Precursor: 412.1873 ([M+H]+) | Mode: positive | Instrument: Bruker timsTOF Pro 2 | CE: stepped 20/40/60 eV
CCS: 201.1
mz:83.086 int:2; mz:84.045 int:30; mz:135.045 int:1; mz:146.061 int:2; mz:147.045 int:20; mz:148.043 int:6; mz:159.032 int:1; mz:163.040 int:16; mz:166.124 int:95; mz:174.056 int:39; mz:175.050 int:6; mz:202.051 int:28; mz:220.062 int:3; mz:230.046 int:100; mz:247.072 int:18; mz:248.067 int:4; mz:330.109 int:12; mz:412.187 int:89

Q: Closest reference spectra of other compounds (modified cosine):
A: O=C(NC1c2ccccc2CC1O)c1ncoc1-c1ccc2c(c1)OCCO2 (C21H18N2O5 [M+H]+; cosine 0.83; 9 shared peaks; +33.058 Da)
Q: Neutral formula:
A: C22H25N3O5
Q: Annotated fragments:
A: 330.109 C16H16N3O5+; 247.072 C12H11N2O4+; 230.046 C12H8NO4+; 202.051 C11H8NO3+; 175.050 C9H7N2O2+; 174.056 C10H8NO2+; 166.124 C10H16NO+; 84.045 C4H6NO+
Q: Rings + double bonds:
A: 12
Q: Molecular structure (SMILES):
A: O=C(NC1CC(=O)N(C2CCCCC2)C1)c1ncoc1-c1ccc2c(c1)OCCO2
